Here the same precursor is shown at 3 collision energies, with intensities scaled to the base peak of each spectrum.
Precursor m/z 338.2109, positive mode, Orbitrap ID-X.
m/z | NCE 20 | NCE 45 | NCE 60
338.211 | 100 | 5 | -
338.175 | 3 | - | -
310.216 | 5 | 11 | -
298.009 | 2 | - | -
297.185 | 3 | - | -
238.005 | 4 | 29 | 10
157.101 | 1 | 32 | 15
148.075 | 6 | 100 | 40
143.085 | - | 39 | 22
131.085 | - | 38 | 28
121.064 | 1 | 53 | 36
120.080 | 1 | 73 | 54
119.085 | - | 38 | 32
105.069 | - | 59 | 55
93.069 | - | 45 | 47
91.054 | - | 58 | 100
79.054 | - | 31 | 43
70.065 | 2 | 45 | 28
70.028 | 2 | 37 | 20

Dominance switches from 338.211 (C22H28NO2+) to 91.054 (C7H7+) across the collision energy range.
ADDUCT: [M+H]+
FRAGMENTS: 310.216 C21H28NO+; 157.101 C12H13+; 148.075 C9H10NO+; 143.085 C11H11+; 131.085 C10H11+; 121.064 C8H9O+; 120.080 C8H10N+; 119.085 C9H11+
FORMULA: C22H27NO2
NAME: Danatrol
SMILES: C#CC1(O)CCC2C3CCC4=Cc5oncc5CC4(C)C3CCC21C
